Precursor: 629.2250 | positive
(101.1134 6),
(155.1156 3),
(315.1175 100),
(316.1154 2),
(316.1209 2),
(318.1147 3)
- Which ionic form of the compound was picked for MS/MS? [2M+H]+
- Formula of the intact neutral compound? C14H19FN2O3S
- Ion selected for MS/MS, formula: C28H39F2N4O6S2+
- Structural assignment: CC1CN(C(=O)C(C)S(=O)(=O)c2ccc(F)cc2)CCN1
- Instrument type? Bruker timsTOF Pro 2
- CE: stepped 20/40/60 eV
- CCS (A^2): 245.5
